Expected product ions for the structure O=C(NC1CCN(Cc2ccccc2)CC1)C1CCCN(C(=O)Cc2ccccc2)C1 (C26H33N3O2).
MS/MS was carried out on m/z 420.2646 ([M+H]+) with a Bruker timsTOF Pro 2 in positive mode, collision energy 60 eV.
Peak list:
[82.066,2] "C5H8N+";[84.081,14] "C5H10N+";[91.055,100] "C7H7+";[112.076,13] "C6H10NO+";[174.128,9] "C12H16N+"
Ion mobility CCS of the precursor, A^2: 196.1
